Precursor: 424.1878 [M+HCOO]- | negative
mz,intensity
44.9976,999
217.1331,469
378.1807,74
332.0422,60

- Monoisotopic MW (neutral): 379.1896
- Possible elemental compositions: C22H25N3O3 (0.0 ppm), C17H28F3N3OS (-2.4 ppm), C17H25F4N3O2 (+3.4 ppm), C17H34ClN3S2 (+3.5 ppm), C19H32ClF2NS (-4.2 ppm); 30 CHNOPSFCl formulas within 5 ppm
- Deduce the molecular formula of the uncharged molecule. C22H25N3O3
- Equivalents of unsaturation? 12
- Predicted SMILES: C1CN(C(=O)NC2COc3ccccc32)CCC1C(=O)NCc1ccccc1
- Library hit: N4-benzyl-N1-(2,3-dihydro-1-benzofuran-3-yl)piperidine-1,4-dicarboxamide
- MS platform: Orbitrap ID-X
- CE: NCE 20%
